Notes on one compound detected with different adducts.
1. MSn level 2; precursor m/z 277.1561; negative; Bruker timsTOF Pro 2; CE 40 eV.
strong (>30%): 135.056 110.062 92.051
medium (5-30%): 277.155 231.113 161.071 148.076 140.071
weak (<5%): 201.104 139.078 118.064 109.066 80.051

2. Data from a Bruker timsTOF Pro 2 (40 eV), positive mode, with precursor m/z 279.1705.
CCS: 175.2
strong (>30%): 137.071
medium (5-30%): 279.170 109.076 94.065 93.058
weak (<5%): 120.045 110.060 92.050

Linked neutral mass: 278.1634 from 277.1561 as [M-H]-; 278.1632 from 279.1705 as [M+H]+
What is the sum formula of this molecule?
C15H22N2O3
Give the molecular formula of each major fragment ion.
from the [M-H]- precursor, 161.071 C9H9N2O-; 140.071 C7H10NO2-; 135.056 C7H7N2O-; 110.062 C6H8NO-; 92.051 C6H6N-
Compound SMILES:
Cc1cc(C(=O)NC(CCO)C2CCOCC2)ccn1
Structure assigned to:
N-[3-hydroxy-1-(oxan-4-yl)propyl]-2-methylpyridine-4-carboxamide
